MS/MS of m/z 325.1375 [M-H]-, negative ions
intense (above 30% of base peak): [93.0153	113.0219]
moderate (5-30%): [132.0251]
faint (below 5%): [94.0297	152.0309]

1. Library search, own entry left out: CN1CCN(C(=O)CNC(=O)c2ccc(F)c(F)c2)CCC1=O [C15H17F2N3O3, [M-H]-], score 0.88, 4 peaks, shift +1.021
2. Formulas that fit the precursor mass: C16H20F2N2O3 (+1.8 ppm), C12H27N2O4PS (+5.7 ppm), C16H23ClF4 (+7.2 ppm), C15H22N2O6 (-9.2 ppm); 42 CHNOPSFCl formulas within 10 ppm
3. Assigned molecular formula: C16H20F2N2O3
4. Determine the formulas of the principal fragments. 132.0251 C8H3FN-; 113.0219 C6H3F2-; 94.0297 C5H4NO-
5. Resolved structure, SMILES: COCC1CCCN(C(=O)CNC(=O)c2cc(F)cc(F)c2)C1
6. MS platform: Bruker timsTOF Pro 2
7. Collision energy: 60 eV
8. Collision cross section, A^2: 172.2
